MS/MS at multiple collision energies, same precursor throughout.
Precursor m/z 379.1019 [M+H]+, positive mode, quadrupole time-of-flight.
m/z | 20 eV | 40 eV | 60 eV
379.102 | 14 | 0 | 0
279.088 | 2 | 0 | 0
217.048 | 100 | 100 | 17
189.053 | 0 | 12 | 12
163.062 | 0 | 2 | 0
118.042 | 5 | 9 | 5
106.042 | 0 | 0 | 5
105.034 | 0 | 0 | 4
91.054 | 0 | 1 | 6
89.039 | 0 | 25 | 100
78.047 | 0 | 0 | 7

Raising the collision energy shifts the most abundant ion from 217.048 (C10H8F3O2+) to 89.039 (C7H5+).
Fragments: 217.048 C10H8F3O2+; 189.053 C9H8F3O+; 89.039 C7H5+
Formula: C17H13F3N4O3
Name: 4-(1H-1,2,3,4-tetrazol-1-yl)phenyl 4-[(2,2,2-trifluoroethoxy)methyl]benzoate
Smiles: O=C(Oc1ccc(-n2cnnn2)cc1)c1ccc(COCC(F)(F)F)cc1
